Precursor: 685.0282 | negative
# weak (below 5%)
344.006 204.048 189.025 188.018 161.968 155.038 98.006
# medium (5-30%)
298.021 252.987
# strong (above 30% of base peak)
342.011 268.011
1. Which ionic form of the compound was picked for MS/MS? [2M-H]-
2. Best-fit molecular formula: C13H13NO6S2
3. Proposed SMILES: COc1cc(S(=O)(=O)Nc2ccsc2)cc(C(=O)O)c1OC
4. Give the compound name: 2,3-dimethoxy-5-[(thiophen-3-yl)sulfamoyl]benzoic acid
5. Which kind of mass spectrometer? Bruker timsTOF Pro 2
6. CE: 20/40/60 eV combined
7. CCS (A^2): 242.9
